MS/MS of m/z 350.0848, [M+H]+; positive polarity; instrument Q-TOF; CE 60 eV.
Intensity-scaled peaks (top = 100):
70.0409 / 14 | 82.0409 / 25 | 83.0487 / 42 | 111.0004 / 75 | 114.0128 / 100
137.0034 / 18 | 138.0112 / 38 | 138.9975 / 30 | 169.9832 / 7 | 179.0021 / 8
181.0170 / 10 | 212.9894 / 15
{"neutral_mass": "349.0764", "precursor_ion": "C15H17ClN5OS+", "formula": "C15H16ClN5OS", "groups": "thioether; benzene ring; aryl chloride", "smiles": "CC(C)(C)n1ncnc1CSc1nnc(-c2cccc(Cl)c2)o1"}
